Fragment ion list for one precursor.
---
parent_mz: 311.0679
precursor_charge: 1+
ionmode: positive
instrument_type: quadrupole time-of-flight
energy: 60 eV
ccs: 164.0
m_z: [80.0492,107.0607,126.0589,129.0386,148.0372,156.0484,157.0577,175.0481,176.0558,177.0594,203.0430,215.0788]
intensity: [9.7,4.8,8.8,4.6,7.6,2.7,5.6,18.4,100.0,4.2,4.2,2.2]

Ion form [M+H]+; neutral M computed as 311.0679 - 1.0073 = 310.0606.
formula_candidates=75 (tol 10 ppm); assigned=C11H13F3N2O3S; error=+2.3 ppm; rdbe=5
Going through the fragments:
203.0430 C8H6F3N2O+, loss of C3H8O2S
175.0481 C7H6F3N2+, loss of C4H8O3S
157.0577 C7H7F2N2+, loss of C4H7FO3S
Formula C11H13F3N2O3S - structure CCC(=O)Nc1cc(C(F)(F)F)ccc1NS(C)(=O)=O.
